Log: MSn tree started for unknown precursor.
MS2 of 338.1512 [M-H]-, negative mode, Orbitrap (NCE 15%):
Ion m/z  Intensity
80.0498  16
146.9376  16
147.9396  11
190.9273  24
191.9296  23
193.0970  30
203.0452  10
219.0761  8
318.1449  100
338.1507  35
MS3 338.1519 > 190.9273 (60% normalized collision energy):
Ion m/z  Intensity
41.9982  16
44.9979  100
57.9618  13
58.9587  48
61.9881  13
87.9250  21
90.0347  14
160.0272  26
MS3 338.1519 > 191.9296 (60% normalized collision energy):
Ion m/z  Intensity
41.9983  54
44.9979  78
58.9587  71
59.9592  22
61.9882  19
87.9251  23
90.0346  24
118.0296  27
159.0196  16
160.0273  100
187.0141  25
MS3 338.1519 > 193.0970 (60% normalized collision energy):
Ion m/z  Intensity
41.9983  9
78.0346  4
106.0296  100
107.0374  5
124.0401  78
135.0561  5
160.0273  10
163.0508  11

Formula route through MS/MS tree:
C16H21FN3O4- -(C6H8FNO2)-> C10H13N2O2-
1. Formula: C16H22FN3O4
2. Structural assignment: COc1cc(C(=O)N(C)C)ccc1NC(=O)N1CCC(F)(CO)C1
